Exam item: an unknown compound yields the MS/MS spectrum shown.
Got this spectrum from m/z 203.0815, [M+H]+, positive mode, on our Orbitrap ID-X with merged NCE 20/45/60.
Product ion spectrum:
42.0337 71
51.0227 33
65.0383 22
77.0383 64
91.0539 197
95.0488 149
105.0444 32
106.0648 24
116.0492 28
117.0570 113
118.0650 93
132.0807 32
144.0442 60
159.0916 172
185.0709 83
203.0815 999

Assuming [M+H]+, what neutral mass results? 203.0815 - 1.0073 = 202.0742 Da.
4 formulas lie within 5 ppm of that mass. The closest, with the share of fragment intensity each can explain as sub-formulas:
C11H10N2O2 0.0 ppm, 100%
C8H14ClF3 +3.0 ppm, 0%
C6H11ClN6 +4.2 ppm, 21%
C6H13F3N2S -4.6 ppm, 6%
C6H11ClN6 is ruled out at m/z 159.0916, a fragment that C11H10N2O2 explains as C10H11N2+.
Highest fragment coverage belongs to C11H10N2O2, which deviates by 0.0 ppm and has RDBE 8.
Working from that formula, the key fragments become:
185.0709 C11H9N2O+, loss of water (H2O)
159.0916 C10H11N2+, loss of carbon dioxide (CO2)
77.0383 C6H5+, loss of C5H6N2O2; phenyl
Fragments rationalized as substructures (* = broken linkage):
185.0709 *C(=O)c1cn(-c2ccccc2)nc1C
159.0916 *c1cn(-c2ccccc2)nc1C
77.0383 *c1ccccc1
Answer: C11H10N2O2, Cc1nn(-c2ccccc2)cc1C(=O)O
